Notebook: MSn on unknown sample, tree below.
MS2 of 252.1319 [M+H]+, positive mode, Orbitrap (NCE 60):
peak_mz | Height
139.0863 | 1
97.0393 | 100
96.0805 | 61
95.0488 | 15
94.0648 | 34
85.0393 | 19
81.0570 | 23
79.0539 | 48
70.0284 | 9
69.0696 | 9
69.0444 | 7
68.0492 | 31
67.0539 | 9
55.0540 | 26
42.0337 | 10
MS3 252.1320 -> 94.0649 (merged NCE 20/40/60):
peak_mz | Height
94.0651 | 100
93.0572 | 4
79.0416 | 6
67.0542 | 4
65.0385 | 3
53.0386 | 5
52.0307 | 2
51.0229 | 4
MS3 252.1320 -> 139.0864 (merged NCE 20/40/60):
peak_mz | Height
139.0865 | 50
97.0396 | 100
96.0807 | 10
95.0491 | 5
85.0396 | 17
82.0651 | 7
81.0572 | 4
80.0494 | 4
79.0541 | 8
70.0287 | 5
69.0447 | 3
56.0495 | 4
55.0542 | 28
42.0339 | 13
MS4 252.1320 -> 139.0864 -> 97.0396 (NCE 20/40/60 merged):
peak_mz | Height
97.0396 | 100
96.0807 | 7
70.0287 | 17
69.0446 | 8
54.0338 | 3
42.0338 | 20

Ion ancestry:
C10H17F3N3O+ -(C4H9F3N2O)-> C6H8N+
C10H17F3N3O+ -(C3H6F3N)-> C7H11N2O+ -(C3H6)-> C4H5N2O+
Formula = C10H16F3N3O
Smiles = NC12CCC1CN(C(=O)NCCC(F)(F)F)C2
